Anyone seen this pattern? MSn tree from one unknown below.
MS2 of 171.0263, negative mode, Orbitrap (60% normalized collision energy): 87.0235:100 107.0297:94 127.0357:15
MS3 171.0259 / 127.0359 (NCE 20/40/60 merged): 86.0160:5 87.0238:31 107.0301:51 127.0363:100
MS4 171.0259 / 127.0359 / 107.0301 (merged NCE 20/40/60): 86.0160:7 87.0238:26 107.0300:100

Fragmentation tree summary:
C8H5F2O2-, minus CO2 gives C7H5F2-, minus FH gives C7H4F-
{"adduct": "[M-H]-", "formula": "C8H6F2O2", "smiles": "O=C(O)Cc1ccc(F)c(F)c1", "name": "3,4-Difluorophenylacetic acid"}
